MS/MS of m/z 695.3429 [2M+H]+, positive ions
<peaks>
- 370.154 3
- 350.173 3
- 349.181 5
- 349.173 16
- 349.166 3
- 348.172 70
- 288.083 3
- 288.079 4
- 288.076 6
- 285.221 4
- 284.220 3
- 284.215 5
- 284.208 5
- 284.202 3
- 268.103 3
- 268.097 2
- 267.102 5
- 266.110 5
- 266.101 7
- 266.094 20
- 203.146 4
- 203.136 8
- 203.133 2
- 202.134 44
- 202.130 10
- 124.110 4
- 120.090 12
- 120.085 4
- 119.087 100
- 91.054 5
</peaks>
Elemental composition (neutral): C18H25N3O2S. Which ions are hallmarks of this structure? 91.054 = benzyl/tropylium. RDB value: 8. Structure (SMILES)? Cc1cc(C)cc(CS(=O)(=O)c2nnc(C)n2C2CCCCC2)c1. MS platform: Bruker timsTOF Pro 2. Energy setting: stepped 20/40/60 eV.
